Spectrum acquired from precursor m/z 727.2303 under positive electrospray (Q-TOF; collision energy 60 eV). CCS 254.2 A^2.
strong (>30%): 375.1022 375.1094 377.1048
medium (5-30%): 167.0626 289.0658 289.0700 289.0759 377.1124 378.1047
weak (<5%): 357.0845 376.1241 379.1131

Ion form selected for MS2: [2M+Na]+. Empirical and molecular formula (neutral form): C17H21ClN2O4. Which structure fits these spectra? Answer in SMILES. c1c(Cl)ccc(O)c1NC(=O)C1CCN(C2CC(C)OC2=O)CC1. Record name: N-(5-chloro-2-hydroxyphenyl)-1-(5-methyl-2-oxooxolan-3-yl)piperidine-4-carboxamide.
